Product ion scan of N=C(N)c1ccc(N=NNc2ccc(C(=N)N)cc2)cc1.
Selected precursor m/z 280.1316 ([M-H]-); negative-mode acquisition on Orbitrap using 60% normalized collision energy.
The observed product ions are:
- MAJOR: 117.046, 193.078, 218.073, 235.100
- MODERATE: 90.035, 92.051, 119.062, 168.082, 191.062, 210.104, 216.057
